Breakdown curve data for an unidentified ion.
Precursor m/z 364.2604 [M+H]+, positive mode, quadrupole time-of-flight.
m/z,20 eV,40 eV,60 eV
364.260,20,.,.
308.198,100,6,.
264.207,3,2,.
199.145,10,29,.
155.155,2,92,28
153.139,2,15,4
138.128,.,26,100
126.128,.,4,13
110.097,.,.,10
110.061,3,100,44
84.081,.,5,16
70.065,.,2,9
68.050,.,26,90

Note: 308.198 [C16H26N3O3+] is the top peak at low CE, replaced by 138.128 [C9H16N+] once the energy is high.
1. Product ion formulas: 308.198 C16H26N3O3+, 199.145 C10H19N2O2+, 155.155 C9H19N2+, 153.139 C9H17N2+, 138.128 C9H16N+, 126.128 C8H16N+, 110.061 C6H8NO+, 84.081 C5H10N+
2. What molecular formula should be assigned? C20H33N3O3
3. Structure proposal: C1CCC(C2CCCCN2Cc2c(C)noc2C)N1C(=O)OC(C)(C)C
